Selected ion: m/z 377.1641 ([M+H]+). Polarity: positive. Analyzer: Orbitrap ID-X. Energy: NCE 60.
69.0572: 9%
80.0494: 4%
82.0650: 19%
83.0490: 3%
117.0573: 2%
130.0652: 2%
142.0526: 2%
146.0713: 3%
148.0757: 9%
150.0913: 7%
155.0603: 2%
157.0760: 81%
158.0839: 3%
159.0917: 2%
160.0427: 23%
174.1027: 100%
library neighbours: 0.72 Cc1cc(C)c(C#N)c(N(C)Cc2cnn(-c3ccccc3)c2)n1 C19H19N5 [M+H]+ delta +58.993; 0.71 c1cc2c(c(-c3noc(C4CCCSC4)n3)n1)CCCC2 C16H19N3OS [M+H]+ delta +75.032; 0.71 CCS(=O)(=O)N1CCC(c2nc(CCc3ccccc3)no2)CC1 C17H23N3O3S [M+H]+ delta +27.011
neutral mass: 376.1569
candidate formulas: C18H24N4O3S (-0.2 ppm), C15H22F2N4O5 (+2.7 ppm), C13H28O12 (-3.3 ppm), C11H21FN10O2S (+3.9 ppm); 49 CHNOPSFCl formulas within 5 ppm
formula: C18H24N4O3S
fragments: 174.1027 C10H12N3+, 160.0427 C6H10NO2S+, 82.0650 C5H8N+
smiles: CS(=O)(=O)N1CCC(Cc2nc(-c3nccc4c3CCCC4)no2)CC1
